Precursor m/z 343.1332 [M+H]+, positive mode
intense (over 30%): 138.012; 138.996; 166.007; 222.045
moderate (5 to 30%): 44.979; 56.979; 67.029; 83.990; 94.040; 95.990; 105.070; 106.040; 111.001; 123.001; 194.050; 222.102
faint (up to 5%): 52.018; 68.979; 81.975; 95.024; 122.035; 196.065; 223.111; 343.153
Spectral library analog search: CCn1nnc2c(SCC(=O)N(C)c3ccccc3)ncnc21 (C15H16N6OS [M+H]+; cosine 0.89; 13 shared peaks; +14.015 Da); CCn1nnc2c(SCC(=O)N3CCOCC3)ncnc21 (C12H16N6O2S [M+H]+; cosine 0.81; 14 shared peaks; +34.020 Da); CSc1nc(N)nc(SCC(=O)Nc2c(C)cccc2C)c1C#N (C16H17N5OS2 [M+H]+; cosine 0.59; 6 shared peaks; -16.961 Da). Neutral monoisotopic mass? 342.1263. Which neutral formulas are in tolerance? C16H18N6OS (-1.0 ppm), C8H17ClF2N10O (+4.6 ppm), C18H27ClS2 (+4.8 ppm); 38 CHNOPSFCl formulas within 5 ppm. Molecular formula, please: C16H18N6OS. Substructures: amide, thioether, benzene ring, pyrimidine. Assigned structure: CCn1nnc2c(SCC(=O)NCCc3ccccc3)ncnc21. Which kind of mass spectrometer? Orbitrap ID-X, MSn scans merged into one pseudo-MS2. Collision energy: merged NCE 20/30/40/60.
